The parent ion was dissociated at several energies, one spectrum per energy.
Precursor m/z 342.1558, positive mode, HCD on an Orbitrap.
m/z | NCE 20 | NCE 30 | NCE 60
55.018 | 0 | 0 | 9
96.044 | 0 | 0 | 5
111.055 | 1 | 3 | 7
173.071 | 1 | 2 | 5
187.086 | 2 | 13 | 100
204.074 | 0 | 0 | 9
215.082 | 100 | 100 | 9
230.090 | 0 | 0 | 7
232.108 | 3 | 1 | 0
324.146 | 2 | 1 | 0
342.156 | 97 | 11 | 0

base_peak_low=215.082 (C12H11N2O2+); base_peak_high=187.086 (C11H11N2O+)
Q: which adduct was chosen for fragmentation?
[M+H]+
Fragment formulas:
215.082 C12H11N2O2+; 187.086 C11H11N2O+
Neutral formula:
C17H19N5O3
Candidate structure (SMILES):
O=c1nc(CCCC(=O)NCCc2nc(C)no2)[nH]c2ccccc12
